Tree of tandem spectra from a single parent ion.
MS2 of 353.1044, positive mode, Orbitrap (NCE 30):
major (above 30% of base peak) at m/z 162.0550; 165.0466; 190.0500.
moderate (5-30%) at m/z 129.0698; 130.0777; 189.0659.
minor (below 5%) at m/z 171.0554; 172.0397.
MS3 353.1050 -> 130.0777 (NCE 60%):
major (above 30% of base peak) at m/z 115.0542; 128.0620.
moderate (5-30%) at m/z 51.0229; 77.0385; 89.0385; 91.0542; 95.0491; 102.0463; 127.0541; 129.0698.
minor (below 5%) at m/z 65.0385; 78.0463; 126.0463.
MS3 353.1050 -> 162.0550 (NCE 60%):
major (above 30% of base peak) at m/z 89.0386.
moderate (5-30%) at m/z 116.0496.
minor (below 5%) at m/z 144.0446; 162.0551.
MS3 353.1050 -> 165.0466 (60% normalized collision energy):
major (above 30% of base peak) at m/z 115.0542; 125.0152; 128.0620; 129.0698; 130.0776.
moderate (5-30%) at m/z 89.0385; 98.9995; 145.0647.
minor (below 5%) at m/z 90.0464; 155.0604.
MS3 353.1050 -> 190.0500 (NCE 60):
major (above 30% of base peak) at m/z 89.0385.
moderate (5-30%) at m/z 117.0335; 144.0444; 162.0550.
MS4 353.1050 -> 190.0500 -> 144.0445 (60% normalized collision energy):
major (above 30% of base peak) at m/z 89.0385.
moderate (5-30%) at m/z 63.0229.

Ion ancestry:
C20H18ClN2O2+ -(C10H8ClN2O2)-> C10H10+
C20H18ClN2O2+ -(C10H8N2O2)-> C10H10Cl+
adduct	[M+H]+
formula	C20H17ClN2O2
smiles	O=C(NC1CC(c2cccc(Cl)c2)C1)c1cc2ccccc2c(=O)[nH]1
